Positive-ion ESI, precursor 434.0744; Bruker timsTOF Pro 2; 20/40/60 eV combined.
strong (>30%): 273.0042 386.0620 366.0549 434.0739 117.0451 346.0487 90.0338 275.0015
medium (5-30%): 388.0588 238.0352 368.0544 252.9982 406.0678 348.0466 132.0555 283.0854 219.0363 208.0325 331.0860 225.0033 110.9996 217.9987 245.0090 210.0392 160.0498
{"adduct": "[M+H]+", "candidate_formulas": "C18H11ClF3N7O (+1.3 ppm), C12H22Cl2FN7OS2 (-3.9 ppm), C13H19ClF6NO4P (+6.2 ppm), C15H22Cl2FNO8 (-8.1 ppm); 288 CHNOPSFCl formulas within 10 ppm", "formula": "C18H11ClF3N7O", "fragments": "273.0042 C11H5ClF3N2O+; 252.9982 C11H4ClF2N2O+; 245.0090 C10H5ClF3N2+; 219.0363 C11H5F2N2O+; 110.9996 C6H4Cl+; 90.0338 C6H4N+", "smiles": "C(=O)(Nc1ccc(-n2cnnn2)cc1)c1cnn(-c2ccc(Cl)cc2)c1C(F)(F)F", "name": "1-(4-chlorophenyl)-N-[4-(1H-1,2,3,4-tetrazol-1-yl)phenyl]-5-(trifluoromethyl)-1H-pyrazole-4-carboxamide"}
